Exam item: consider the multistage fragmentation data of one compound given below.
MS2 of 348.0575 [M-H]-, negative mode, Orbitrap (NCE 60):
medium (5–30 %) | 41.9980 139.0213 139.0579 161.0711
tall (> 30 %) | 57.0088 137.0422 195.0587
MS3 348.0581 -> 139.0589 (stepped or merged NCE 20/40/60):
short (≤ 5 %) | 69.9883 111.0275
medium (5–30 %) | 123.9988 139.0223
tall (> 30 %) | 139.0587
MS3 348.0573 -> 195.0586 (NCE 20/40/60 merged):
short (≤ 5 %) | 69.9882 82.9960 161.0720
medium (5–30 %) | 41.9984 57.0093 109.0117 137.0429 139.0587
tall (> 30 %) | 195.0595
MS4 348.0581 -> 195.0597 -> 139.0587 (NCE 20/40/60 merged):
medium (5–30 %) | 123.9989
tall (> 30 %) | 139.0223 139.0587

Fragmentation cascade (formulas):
C16H15ClN3O2S- -(C8H4ClN3O2)-> C8H11S-
C16H15ClN3O2S- -(C7H4ClNO)-> C9H11N2OS- -(CN2O)-> C8H11S-
formula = C16H16ClN3O2S
smiles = O=C(NNC(=O)c1csc2c1CCCC2)Nc1cccc(Cl)c1
